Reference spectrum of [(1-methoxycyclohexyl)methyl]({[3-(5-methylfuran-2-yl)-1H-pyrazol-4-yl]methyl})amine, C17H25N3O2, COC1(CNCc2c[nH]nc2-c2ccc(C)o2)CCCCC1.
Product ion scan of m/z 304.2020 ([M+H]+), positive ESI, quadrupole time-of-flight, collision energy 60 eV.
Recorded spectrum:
Ion m/z	77.040	79.055	89.040	90.035	92.050	93.058	95.086	105.046	106.066	116.050	118.054	131.061	132.045	132.068	133.077	134.060	146.048	161.072
Abund	42	43	24	8	13	12	9	15	100	66	67	10	27	27	73	10	8	24
annotation	C6H5+	C6H7+	-	-	-	C6H7N+	C7H11+	C6H5N2+	C7H8N+	-	C7H6N2+	C8H7N2+	C8H6NO+	C8H8N2+	C8H9N2+	-	C8H6N2O+	C9H9N2O+
CCS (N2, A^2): 172.4
